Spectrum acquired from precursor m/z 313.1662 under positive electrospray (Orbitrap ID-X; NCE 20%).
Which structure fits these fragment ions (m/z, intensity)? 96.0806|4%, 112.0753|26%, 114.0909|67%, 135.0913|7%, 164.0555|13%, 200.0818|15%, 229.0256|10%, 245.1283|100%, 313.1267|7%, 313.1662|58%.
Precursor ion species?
[M+H]+
Which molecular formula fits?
C17H20N4O2
Which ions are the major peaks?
245.1283 C14H17N2O2+, 200.0818 C11H10N3O+, 114.0909 C6H12NO+, 112.0753 C6H10NO+, 96.0806 C6H10N+
Which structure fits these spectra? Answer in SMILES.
O=C(Nc1cccc(Cn2cccn2)c1)N1C2CCC1COC2
